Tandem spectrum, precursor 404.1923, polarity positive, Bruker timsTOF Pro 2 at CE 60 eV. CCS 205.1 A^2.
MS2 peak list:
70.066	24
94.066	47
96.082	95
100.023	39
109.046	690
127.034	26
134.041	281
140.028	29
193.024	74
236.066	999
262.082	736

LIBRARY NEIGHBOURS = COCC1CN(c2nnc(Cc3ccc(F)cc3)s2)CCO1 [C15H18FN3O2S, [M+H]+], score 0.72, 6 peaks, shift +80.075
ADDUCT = [M+H]+
FORMULA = C20H26FN5OS
FRAGMENTS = 262.082 C13H13FN3S+, 236.066 C11H11FN3S+, 193.024 C9H6FN2S+, 109.046 C7H6F+, 96.082 C6H10N+
GROUPS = amide; tertiary amine; benzene ring; piperazine; pyrrolidine; aryl fluoride
SMILES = CC(C(=O)N1CCCC1)N1CCN(c2nnc(Cc3ccc(F)cc3)s2)CC1
